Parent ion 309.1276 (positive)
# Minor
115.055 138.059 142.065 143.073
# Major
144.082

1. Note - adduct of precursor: [M+H]+
2. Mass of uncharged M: 308.1195
3. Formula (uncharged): C15H20N2O3S
4. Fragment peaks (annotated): 144.082 C10H10N+; 138.059 C4H12NO2S+
5. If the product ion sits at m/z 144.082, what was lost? C5H11NO3S
6. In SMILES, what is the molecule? CCS(=O)(=O)CCNC(=O)Cc1c[nH]c2cc(C)ccc12
7. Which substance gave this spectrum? N-[2-(ethanesulfonyl)ethyl]-2-(6-methyl-1H-indol-3-yl)acetamide
8. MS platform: Bruker timsTOF Pro 2
9. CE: 40 eV
10. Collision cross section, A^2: 172.0
